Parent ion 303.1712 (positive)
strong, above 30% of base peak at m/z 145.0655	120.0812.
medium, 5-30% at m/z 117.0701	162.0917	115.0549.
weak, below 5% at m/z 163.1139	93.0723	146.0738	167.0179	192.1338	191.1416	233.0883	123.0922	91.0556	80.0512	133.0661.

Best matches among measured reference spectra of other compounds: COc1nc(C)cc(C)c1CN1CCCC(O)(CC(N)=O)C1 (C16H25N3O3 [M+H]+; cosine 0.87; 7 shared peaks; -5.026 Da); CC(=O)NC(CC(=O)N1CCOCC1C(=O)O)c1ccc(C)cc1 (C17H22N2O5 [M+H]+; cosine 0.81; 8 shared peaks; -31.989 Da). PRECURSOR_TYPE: [M+H-NH3]+. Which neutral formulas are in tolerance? C14H26FN3O4 (-0.8 ppm), C17H25N3O3 (+2.8 ppm), C10H22FN9O2 (+7.6 ppm); 17 CHNOPSFCl formulas within 10 ppm. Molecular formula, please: C17H25N3O3. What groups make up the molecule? amide, benzene ring. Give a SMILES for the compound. CC(=O)NC(CC(=O)NC(C(N)=O)C(C)C)c1ccc(C)cc1. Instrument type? Bruker timsTOF Pro 2. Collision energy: 40 eV. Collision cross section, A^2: 183.0.
